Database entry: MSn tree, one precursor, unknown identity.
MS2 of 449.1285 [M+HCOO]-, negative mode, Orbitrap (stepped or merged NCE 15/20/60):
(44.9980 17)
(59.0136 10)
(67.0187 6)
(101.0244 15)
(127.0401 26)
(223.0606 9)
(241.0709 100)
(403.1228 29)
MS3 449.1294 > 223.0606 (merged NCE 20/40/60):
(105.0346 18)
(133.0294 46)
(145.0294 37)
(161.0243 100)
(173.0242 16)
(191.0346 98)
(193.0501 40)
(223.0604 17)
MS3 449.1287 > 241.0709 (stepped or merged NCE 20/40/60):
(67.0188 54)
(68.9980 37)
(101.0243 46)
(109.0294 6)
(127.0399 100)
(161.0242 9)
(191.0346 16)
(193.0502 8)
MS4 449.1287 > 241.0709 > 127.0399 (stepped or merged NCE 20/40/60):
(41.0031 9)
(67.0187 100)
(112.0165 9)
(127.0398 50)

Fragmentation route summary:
C18H25O13- -(C7H14O8)-> C11H11O5-
C18H25O13- -(C7H12O7)-> C11H13O6- -(C5H6O3)-> C6H7O3-
formula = C17H24O11
smiles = COC(=O)C1=COC(OC2OC(CO)C(O)C(O)C2O)C2C1C=CC2(O)CO
name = Gardenoside
reported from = Gardenia jasminoides, Galium mollugo, Catunaregam nilotica and others
